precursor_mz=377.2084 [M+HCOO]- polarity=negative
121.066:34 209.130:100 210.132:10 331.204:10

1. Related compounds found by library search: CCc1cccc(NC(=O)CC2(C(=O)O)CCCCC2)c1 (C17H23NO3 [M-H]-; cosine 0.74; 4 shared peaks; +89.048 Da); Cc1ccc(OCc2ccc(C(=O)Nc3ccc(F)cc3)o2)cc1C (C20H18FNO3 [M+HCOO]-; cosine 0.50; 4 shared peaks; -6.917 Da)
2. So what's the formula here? C19H28N2O3
3. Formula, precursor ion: C20H29N2O5-
4. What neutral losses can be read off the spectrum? CH2O2 (formic acid from the adduct) to 331.204
5. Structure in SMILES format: CCNC(=O)C1(NC(=O)CCOc2ccc(C)c(C)c2)CCCC1
6. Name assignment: 1-[3-(3,4-dimethylphenoxy)propanamido]-N-ethylcyclopentane-1-carboxamide
7. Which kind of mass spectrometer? Bruker timsTOF Pro 2
8. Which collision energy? 20 eV
9. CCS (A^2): 195.2
